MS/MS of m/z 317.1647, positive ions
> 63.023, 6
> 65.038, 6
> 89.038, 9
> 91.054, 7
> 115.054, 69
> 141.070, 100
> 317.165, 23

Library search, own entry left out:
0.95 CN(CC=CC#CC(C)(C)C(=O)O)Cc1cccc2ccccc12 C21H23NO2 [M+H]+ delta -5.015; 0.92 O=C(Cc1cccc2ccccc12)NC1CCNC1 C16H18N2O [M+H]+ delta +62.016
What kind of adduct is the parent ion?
[M+H]+
Formula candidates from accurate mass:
C21H20N2O (-0.4 ppm), C13H22ClFN6 (-1.4 ppm), C8H25ClN8OS (+4.3 ppm); 17 CHNOPSFCl formulas within 5 ppm
Elemental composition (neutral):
C21H20N2O
Mass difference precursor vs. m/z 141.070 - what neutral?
C10H12N2O
Which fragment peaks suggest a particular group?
91.054 = benzyl/tropylium
Top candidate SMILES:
OCCCc1nc2ccccc2n1Cc1cccc2ccccc12
Instrument:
Orbitrap ID-X, MSn scans merged into one pseudo-MS2
Which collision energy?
stepped or merged NCE 20/30/40/60
